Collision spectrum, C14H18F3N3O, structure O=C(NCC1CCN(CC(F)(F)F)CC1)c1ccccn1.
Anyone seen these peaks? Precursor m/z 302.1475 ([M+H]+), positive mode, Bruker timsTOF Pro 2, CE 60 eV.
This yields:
- >30%: 78.035	126.053 [C4H7F3N+]	110.022 [C3H3F3N+]	180.100 [C8H13F3N+]
- 5-30%: 112.037 [C3H5F3N+]	152.069 [C6H9F3N+]	138.053 [C5H7F3N+]	92.032 [C3H4F2N+]	82.066 [C5H8N+]	83.011 [C2H2F3+]	150.053 [C6H7F3N+]	76.056	106.030 [C6H4NO+]	151.061 [C6H8F3N+]
- <5%: 105.046	79.055
Collision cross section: 161.3
